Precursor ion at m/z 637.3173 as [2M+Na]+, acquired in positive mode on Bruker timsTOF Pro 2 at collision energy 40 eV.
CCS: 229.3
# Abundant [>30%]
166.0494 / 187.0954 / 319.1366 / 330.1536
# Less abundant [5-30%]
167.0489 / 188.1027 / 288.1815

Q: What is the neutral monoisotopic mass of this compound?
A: 307.1644
Q: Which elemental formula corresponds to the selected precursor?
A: C28H42N10NaO6+
Q: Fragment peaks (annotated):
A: 330.1536 C14H21N5NaO3+, 187.0954 C8H12N4Na+, 166.0494 C8H8NO3+
Q: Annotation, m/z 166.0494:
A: C8H8NO3+
Q: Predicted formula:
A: C14H21N5O3
Q: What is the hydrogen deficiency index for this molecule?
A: 7
Q: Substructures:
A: carboxylic acid, urea, piperazine, pyrimidine
Q: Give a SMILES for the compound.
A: n1cccnc1N1CCN(C(=O)NCC(CC)C(=O)O)CC1
Q: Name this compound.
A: 2-({[4-(pyrimidin-2-yl)piperazine-1-carbonyl]amino}methyl)butanoic acid
